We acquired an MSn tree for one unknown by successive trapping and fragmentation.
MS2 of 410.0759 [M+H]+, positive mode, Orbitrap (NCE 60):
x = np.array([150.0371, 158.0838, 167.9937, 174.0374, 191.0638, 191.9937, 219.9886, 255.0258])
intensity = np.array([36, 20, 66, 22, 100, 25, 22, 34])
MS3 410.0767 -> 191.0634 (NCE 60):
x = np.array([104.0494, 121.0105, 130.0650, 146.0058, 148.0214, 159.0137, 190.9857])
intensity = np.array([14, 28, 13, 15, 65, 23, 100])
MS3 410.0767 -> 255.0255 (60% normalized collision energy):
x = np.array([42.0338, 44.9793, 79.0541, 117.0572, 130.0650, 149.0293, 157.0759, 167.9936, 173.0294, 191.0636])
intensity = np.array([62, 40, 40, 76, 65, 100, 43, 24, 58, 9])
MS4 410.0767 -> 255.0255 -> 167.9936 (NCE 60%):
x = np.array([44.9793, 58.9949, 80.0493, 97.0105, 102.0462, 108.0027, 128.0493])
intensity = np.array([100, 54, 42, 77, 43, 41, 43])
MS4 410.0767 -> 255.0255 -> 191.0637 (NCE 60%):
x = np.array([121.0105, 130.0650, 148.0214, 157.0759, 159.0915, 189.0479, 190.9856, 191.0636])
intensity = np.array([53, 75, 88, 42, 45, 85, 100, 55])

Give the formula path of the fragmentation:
C18H21ClN3O2S2+ -(C8H10ClNO2S)-> C10H11N2S+
C18H21ClN3O2S2+ -(C8H10ClN)-> C10H11N2O2S2+ -(C3H5NO2)-> C7H6NS2+
C18H21ClN3O2S2+ -(C8H10ClN)-> C10H11N2O2S2+ -(O2S)-> C10H11N2S+
- State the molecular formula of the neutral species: C18H20ClN3O2S2
- What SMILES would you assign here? Cc1cc(-c2c(C)sc(C)c2S(=O)(=O)NCCc2ccc(Cl)cc2)n[nH]1
- Assigned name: N-[2-(4-CHLOROPHENYL)ETHYL]-2,5-DIMETHYL-4-(3-METHYL-1H-PYRAZOL-5-YL)THIOPHENE-3-SULFONAMIDE
